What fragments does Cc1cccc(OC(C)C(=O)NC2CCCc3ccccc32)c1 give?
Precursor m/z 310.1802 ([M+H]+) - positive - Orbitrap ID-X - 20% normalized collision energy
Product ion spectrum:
131.085  77.0 C10H11+ | 135.080  100.0 C9H11O+ | 163.075  2.1 C10H11O2+ | 180.102  32.4 C10H14NO2+
